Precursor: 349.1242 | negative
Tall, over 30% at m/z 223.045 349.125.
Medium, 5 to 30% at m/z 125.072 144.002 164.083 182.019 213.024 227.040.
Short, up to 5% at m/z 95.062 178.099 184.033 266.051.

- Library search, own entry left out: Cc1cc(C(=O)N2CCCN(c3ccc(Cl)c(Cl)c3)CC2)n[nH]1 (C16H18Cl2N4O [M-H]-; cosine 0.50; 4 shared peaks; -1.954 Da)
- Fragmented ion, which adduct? [M-H]-
- Formula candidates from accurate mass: C17H20ClFN4O (+1.5 ppm), C17H19F5O2 (+2.7 ppm), C12H22F4N2O3S (+7.9 ppm), C15H22N6S2 (-9.3 ppm), C9H21F3N6O3S (-9.5 ppm); 81 CHNOPSFCl formulas within 10 ppm
- Deduce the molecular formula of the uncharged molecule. C17H20ClFN4O
- What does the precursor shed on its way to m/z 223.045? C6H10N2O
- Substructures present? amide; aniline nitrogen; benzene ring; piperazine; pyrazole; aryl fluoride; aryl chloride
- Give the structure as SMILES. Cc1[nH]nc(C(=O)N2CCN(c3ccc(Cl)c(F)c3)CC2C)c1C
- Which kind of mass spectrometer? Bruker timsTOF Pro 2
- Collision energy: 20 eV
- Collision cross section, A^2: 189.5
